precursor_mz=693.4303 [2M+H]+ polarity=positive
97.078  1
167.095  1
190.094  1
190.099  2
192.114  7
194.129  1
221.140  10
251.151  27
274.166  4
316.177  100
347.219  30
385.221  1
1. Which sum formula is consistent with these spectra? C17H26N6O2
2. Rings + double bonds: 8
3. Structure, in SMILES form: Cc1c(C2C(NCc3noc(C(C)(C)C)n3)CC(=O)N2C)cnn1C
4. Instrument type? Bruker timsTOF Pro 2
5. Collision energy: 40 eV
6. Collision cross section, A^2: 276.7
